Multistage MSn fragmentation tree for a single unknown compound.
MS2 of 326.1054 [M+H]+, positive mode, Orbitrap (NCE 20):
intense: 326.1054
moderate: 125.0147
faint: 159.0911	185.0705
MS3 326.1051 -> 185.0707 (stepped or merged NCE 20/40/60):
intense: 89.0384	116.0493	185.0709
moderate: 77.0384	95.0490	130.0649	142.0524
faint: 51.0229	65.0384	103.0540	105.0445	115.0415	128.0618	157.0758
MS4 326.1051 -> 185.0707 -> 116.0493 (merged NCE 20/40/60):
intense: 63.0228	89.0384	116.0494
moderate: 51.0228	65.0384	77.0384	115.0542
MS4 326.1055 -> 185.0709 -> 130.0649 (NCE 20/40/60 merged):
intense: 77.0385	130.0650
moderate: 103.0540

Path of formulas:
C18H17ClN3O+ -(C7H8ClN)-> C11H9N2O+ -(C3H3NO)-> C8H6N+
C18H17ClN3O+ -(C7H8ClN)-> C11H9N2O+ -(C2HNO)-> C9H8N+
Formula: C18H16ClN3O
Smiles: Cc1cc(C(=O)NCc2ccc(Cl)cc2)n(-c2ccccc2)n1
Name: N-[(4-CHLOROPHENYL)METHYL]-3-METHYL-1-PHENYL-1H-PYRAZOLE-5-CARBOXAMIDE
